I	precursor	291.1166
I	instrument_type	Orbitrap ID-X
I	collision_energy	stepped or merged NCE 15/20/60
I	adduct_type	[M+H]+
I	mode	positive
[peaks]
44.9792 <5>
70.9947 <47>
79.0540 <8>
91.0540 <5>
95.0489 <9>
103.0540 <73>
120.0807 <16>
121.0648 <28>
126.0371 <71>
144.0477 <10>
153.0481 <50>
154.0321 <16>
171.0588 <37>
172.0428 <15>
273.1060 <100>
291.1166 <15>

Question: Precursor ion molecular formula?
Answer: C15H19N2O2S+
Question: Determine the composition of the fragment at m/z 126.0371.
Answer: C6H8NS+
Question: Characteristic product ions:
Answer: 91.0540 = benzyl/tropylium
Question: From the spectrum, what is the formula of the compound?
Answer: C15H18N2O2S
Question: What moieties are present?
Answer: amide; alcohol; benzene ring; thiazole
Question: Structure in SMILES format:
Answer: O=C(Cc1csc(CC)n1)NC(CO)c1ccccc1
